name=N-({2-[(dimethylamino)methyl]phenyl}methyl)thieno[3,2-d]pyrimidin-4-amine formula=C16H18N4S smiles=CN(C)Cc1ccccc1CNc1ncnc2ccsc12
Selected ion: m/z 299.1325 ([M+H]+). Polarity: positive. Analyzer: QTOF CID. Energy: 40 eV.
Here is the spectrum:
**S, 30-100%** 105.070, 148.113, 254.074
**M, 5-30%** 77.038, 91.054, 93.070, 103.054, 120.081, 135.001, 237.048, 252.059
**W, 0-5%** 79.054, 137.017, 227.064, 239.050, 256.072
